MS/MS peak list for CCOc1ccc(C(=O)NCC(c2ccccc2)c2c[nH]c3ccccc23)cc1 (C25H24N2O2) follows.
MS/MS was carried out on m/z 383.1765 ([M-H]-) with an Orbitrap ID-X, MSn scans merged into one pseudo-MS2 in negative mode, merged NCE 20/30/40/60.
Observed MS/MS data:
#Product m/z	Abundance	assignment
41.998	404	CNO-
142.029	46	C9H4NO-
164.071	84	C9H10NO2-
192.081	150	C14H10N-
205.089	352	C15H11N-
206.097	106	C15H12N-
220.076	1000	C15H10NO-
383.174	118	C25H23N2O2-
